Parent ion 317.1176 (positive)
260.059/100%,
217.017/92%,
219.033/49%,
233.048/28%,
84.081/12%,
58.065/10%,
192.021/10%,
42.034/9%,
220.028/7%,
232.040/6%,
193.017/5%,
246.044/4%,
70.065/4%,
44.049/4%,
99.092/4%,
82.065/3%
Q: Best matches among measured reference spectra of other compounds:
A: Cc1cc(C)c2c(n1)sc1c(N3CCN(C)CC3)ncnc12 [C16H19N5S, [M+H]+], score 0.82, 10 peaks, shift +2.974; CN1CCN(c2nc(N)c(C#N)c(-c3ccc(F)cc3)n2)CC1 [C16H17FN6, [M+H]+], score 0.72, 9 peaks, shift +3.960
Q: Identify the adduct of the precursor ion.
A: [M+H]+
Q: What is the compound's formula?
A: C16H17ClN4O
Q: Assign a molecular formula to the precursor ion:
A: C16H18ClN4O+
Q: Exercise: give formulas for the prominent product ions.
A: 260.059 C13H11ClN3O+; 246.044 C12H9ClN3O+; 219.033 C11H8ClN2O+; 217.017 C11H6ClN2O+; 84.081 C5H10N+; 70.065 C4H8N+; 58.065 C3H8N+; 42.034 C2H4N+
Q: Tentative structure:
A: Cc1nc(N2CCN(C)CC2)c2oc3ccc(Cl)cc3c2n1
Q: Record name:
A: H4 Receptor antagonist 1
Q: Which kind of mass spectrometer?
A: Orbitrap ID-X
Q: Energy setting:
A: NCE 60%
